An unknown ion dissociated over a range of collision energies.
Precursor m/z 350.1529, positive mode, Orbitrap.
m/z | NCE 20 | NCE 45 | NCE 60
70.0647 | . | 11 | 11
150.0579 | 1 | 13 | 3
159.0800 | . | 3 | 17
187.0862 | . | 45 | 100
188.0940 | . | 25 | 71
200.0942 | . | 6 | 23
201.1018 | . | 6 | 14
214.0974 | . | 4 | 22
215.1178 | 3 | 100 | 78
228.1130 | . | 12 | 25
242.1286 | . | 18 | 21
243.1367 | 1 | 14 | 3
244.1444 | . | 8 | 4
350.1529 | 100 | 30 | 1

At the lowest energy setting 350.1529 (C17H24N3O3S+) is the base peak; at the highest, 187.0862 (C11H11N2O+) is.
ADDUCT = [M+H]+
FRAGMENTS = 242.1286 C14H16N3O+; 228.1130 C13H14N3O+; 215.1178 C13H15N2O+; 214.0974 C12H12N3O+; 201.1018 C12H13N2O+; 200.0942 C12H12N2O+; 188.0940 C11H12N2O+; 187.0862 C11H11N2O+
FORMULA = C17H23N3O3S
SMILES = CCCS(=O)(=O)N1CCCn2nc(-c3cccc(OC)c3)cc2C1
NAME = 2-(3-METHOXYPHENYL)-5-(PROPANE-1-SULFONYL)-4H,5H,6H,7H,8H-PYRAZOLO[1,5-A][1,4]DIAZEPINE
